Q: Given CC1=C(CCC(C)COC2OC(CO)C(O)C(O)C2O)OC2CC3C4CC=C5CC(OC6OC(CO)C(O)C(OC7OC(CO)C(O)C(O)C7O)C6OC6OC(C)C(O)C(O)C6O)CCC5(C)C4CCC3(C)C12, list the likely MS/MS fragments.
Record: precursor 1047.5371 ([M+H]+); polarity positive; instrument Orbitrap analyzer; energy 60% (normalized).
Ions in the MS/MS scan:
71.0487/619 "C4H7O+";85.0280/999 "C4H5O2+";91.0538/232;105.0695/246;147.1165/212;157.1008/474;159.1163/222;253.1952/216
